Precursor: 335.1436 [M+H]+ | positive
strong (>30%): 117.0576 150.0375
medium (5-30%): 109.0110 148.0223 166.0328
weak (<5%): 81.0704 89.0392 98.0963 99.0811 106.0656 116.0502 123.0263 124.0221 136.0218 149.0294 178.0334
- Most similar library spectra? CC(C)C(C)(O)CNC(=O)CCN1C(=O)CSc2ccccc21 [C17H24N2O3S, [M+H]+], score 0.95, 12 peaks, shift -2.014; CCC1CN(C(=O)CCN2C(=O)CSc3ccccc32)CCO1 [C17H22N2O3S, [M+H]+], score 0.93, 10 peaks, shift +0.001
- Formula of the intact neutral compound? C17H22N2O3S
- Key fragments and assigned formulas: 166.0328 C8H8NOS+, 150.0375 C8H8NS+, 148.0223 C8H6NS+, 117.0576 C8H7N+, 109.0110 C6H5S+
- What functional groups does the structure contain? amide; lactam; thioether; benzene ring
- Inferred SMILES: CC(NC(=O)CCN1C(=O)CSc2ccccc21)C1CCCO1
- Instrument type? Bruker timsTOF Pro 2
- Collision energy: 60 eV
- CCS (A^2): 174.5
